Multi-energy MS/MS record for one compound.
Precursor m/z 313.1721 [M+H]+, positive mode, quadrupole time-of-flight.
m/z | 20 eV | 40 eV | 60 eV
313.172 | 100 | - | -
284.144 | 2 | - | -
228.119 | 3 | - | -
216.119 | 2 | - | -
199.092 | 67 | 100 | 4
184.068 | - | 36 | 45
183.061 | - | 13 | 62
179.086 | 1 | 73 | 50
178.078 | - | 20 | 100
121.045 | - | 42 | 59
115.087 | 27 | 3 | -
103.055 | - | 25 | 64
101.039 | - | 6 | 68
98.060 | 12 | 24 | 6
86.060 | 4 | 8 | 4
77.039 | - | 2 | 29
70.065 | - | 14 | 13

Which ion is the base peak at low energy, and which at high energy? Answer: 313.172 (C19H22FN2O+) and 178.078 (C14H10+), respectively.
{"fragments": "199.092 C14H12F+; 179.086 C14H11+; 178.078 C14H10+; 121.045 C8H6F+; 115.087 C5H11N2O+; 103.055 C8H7+; 101.039 C8H5+; 98.060 C5H8NO+", "formula": "C19H21FN2O", "smiles": "O=C(NC(Cc1ccccc1)c1ccccc1F)C1CCNC1", "name": "N-[1-(2-fluorophenyl)-2-phenylethyl]pyrrolidine-3-carboxamide"}
